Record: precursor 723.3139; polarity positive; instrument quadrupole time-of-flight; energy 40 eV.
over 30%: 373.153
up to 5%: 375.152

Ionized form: [2M+Na]+. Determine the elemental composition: C21H22N2O3. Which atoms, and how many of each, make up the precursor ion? C42H44N4NaO6+. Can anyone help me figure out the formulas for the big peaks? 373.153 C21H22N2NaO3+.
